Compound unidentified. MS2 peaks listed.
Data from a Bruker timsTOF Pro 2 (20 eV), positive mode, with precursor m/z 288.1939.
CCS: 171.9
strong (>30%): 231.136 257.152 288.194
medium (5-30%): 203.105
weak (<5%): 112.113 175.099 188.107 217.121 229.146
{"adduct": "[M+H]+", "neutral_losses": "CH5N (methylamine) to 257.152", "formula": "C14H21N7", "groups": "tertiary amine, aniline nitrogen, piperazine, pyrimidine", "smiles": "CN1CCN(c2ncnc3c2nnn3C2CC2)CC1(C)C"}
